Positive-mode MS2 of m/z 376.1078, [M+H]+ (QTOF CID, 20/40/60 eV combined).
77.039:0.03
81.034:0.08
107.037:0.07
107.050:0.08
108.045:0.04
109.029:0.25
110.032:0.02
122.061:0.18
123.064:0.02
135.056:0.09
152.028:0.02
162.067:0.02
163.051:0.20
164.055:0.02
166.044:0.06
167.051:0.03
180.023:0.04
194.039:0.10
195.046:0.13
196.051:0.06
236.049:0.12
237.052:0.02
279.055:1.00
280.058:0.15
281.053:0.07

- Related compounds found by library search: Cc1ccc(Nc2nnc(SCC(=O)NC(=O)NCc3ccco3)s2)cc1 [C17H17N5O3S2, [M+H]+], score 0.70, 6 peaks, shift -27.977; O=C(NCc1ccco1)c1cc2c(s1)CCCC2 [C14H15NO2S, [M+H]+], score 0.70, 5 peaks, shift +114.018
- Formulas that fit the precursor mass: C16H17N5O4S (+1.1 ppm), C17H18N3O5P (+5.6 ppm), C11H20F6NO4P (-7.7 ppm), C16H22FNO4S2 (+8.3 ppm); 124 CHNOPSFCl formulas within 10 ppm
- MolecularFormula: C16H17N5O4S
- Determine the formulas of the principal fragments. 279.055 C11H11N4O3S+, 163.051 C8H7N2O2+, 109.029 C6H5O2+
- SMILES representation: Cc1occc1-c1nnc(SCC(=O)NC(=O)NCc2ccco2)n1C
- Structure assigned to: 1-[(furan-2-yl)methyl]-3-(2-{[4-methyl-5-(2-methylfuran-3-yl)-4H-1,2,4-triazol-3-yl]sulfanyl}acetyl)urea
